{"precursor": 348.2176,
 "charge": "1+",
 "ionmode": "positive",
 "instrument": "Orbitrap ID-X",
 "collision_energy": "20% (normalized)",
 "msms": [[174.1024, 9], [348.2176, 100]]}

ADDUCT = [M+H]+
FORMULA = C21H25N5
GROUPS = benzene ring; imidazole; pyrimidine
SMILES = CC(C)(C)c1nc2ccccc2n1C1CN(c2ccnc(C3CC3)n2)C1
